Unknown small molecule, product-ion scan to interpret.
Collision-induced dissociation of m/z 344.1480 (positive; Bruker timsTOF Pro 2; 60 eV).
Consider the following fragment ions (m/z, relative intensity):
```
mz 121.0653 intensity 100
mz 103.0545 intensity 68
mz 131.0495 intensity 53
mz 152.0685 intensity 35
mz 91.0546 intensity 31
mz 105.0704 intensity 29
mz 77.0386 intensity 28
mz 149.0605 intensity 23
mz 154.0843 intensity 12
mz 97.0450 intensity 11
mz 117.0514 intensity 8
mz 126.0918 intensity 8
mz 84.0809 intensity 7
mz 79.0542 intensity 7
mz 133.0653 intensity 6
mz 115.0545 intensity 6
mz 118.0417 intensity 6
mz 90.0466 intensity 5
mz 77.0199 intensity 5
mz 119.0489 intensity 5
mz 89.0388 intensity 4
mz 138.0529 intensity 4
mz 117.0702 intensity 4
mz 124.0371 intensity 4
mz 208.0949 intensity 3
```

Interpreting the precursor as [M+H]+ gives M = 344.1480 - 1.0073, i.e. 343.1407 Da.
Mass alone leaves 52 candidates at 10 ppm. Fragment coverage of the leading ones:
C12H18FN7O4 +0.9 ppm, 99%
C17H23F2NO2S -3.0 ppm, 100%
C17H20F3NO3 +3.5 ppm, 100%
C13H19F2N7S +4.8 ppm, 100%
C15H25N3O2S2 +5.6 ppm, 99%
Fragment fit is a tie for C17H20F3NO3 and C13H19F2N7S. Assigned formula C17H20F3NO3 (+3.5 ppm, RDBE 7).
The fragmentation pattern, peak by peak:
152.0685 C6H9F3N+, loss of C11H12O3
131.0495 C9H7O+, loss of C8H14F3NO2
121.0653 C8H9O+, loss of C9H12F3NO2
105.0704 C8H9+, loss of C9H12F3NO3
103.0545 C8H7+, loss of C9H14F3NO3
91.0546 C7H7+, loss of C10H14F3NO3; benzyl/tropylium
77.0386 C6H5+, loss of C11H16F3NO3; phenyl
Matched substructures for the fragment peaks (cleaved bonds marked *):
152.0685 *N1CCCC(C(F)(F)F)C1
121.0653 *Cc1ccc(C(*)=O)cc1
105.0704 *CCc1ccc(*)cc1
103.0545 *CCc1ccc(*)cc1
The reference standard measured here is methyl 4-{3-oxo-3-[3-(trifluoromethyl)piperidin-1-yl]propyl}benzoate, C17H20F3NO3, COC(=O)c1ccc(CCC(=O)N2CCCC(C(F)(F)F)C2)cc1.
